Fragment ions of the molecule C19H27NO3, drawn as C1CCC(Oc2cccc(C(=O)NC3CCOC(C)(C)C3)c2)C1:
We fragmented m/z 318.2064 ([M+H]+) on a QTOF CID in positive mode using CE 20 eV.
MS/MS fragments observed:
95.0859 = 11 C7H11+; 113.0965 = 9 C7H13O+; 138.0554 = 8 C7H8NO2+; 189.0916 = 34 C12H13O2+; 206.1182 = 100 C12H16NO2+; 262.1446 = 24 C15H20NO3+; 318.2074 = 28 C19H28NO3+
CCS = 185.6
